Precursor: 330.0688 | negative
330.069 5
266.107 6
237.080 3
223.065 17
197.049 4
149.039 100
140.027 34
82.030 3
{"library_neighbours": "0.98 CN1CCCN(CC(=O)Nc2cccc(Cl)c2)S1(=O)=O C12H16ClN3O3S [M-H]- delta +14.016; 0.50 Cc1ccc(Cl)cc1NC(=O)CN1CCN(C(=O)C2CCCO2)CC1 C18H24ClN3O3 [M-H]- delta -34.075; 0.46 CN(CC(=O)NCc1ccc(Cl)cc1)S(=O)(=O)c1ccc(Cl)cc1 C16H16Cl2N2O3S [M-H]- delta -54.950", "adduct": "[M-H]-", "formula": "C13H18ClN3O3S", "fragments": "266.107 C13H17ClN3O-; 237.080 C12H14ClN2O-; 223.065 C11H12ClN2O-; 197.049 C9H10ClN2O-; 149.039 C4H9N2O2S-; 140.027 C7H7ClN-", "rdbe": "6", "smiles": "Cc1ccc(NC(=O)CN2CCCN(C)S2(=O)=O)cc1Cl", "instrument": "Bruker timsTOF Pro 2", "collision_energy": "40 eV", "ccs": "176.3"}
